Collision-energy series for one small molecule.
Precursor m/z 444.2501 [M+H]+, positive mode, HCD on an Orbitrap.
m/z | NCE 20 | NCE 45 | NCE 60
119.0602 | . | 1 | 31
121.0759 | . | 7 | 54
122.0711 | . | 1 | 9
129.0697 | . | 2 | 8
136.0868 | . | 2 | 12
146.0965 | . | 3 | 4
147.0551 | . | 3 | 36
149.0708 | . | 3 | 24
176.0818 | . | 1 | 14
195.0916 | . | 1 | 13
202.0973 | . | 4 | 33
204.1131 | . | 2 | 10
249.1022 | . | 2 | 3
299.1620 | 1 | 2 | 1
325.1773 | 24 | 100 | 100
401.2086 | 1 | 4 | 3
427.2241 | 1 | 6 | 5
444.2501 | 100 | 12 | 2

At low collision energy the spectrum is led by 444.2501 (C25H30N7O+); at high energy, 325.1773 (C17H21N6O+) takes over.
FRAGMENTS	325.1773 C17H21N6O+, 202.0973 C11H12N3O+, 195.0916 C13H11N2+, 176.0818 C9H10N3O+, 149.0708 C8H9N2O+, 147.0551 C8H7N2O+, 136.0868 C7H10N3+, 121.0759 C7H9N2+
FORMULA	C25H29N7O
NAME	1-[2-(3-PHENYLPIPERAZIN-1-YL)PYRIDINE-4-CARBONYL]-4-(PYRIMIDIN-2-YL)-1,4-DIAZEPANE
SMILES	O=C(c1ccnc(N2CCNC(c3ccccc3)C2)c1)N1CCCN(c2ncccn2)CC1
